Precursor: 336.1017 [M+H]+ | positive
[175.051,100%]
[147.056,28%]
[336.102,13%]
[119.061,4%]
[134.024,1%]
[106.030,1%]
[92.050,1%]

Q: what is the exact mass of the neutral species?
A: 335.0940
Q: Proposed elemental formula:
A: C15H17N3O4S
Q: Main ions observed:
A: 175.051 C9H7N2O2+; 147.056 C8H7N2O+; 119.061 C7H7N2+
Q: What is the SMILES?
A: Cn1cc(C(=O)N2CC3CS(=O)(=O)CC3C2)c(-c2ccoc2)n1
Q: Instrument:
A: Bruker timsTOF Pro 2
Q: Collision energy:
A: 20/40/60 eV combined
Q: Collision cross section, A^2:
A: 174.6
